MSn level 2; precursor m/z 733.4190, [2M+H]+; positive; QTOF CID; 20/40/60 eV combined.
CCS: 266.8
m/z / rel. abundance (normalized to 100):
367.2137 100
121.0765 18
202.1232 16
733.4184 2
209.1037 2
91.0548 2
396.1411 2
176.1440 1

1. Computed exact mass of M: 366.2056
2. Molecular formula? C21H26N4O2
3. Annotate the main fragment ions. 367.2137 C21H27N4O2+; 202.1232 C13H16NO+; 121.0765 C7H9N2+
4. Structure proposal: CC1CCN(C(=O)C(=O)NC2CCc3cn[nH]c3C2)CC1c1ccccc1
